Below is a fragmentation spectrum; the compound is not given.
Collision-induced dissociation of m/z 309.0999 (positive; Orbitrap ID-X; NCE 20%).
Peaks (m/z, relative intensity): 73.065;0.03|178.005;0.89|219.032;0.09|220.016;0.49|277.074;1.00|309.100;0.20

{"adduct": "[M+H]+", "formula": "C15H17ClN2O3", "name": "3-(2-chlorophenyl)-N-(1-methoxypropan-2-yl)-5-methyl-1,2-oxazole-4-carboxamide", "smiles": "COCC(C)NC(=O)c1c(-c2ccccc2Cl)noc1C"}
